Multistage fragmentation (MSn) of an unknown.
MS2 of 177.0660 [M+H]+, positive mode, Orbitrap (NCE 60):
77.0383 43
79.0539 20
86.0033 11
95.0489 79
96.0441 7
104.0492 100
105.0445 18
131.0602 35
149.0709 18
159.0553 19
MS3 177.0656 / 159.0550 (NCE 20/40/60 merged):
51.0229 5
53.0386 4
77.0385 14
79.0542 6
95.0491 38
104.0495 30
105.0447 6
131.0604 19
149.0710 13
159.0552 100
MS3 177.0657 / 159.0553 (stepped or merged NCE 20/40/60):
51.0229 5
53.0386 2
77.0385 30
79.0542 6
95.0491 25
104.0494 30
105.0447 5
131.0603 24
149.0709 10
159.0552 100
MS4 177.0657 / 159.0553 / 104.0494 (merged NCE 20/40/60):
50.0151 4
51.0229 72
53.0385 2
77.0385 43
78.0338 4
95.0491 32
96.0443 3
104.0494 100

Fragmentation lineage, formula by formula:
C9H9N2O2+, minus H2O gives C9H7N2O+, minus C2HNO gives C7H6N+
Q: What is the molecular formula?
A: C9H8N2O2
Q: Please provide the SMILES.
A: Cc1ccn2cnc(C(=O)O)c2c1
